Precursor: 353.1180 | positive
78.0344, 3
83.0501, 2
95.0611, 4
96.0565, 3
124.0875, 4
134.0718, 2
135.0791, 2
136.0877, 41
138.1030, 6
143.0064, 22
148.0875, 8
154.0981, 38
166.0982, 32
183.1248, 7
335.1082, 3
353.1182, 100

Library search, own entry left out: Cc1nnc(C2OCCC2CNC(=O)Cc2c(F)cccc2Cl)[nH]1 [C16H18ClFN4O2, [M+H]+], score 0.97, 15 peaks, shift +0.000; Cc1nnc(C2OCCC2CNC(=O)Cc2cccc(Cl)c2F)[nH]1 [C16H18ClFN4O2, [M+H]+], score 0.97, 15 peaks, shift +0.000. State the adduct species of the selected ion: [M+H]+. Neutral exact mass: 352.1102. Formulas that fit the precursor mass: C8H20Cl2F2N8O (+0.6 ppm), C16H18ClFN4O2 (+1.4 ppm), C12H11F3N10 (-3.7 ppm), C11H16ClF3N8 (-8.9 ppm); 101 CHNOPSFCl formulas within 10 ppm. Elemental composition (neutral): C16H18ClFN4O2. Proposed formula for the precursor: C16H19ClFN4O2+. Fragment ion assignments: 335.1082 C16H17ClFN4O+, 143.0064 C7H5ClF+, 138.1030 C7H12N3+. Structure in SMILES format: c1(F)ccc(CC(=O)NCC2CCOC2c2nnc(C)[nH]2)c(Cl)c1. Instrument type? Bruker timsTOF Pro 2. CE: stepped 20/40/60 eV. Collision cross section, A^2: 178.3.
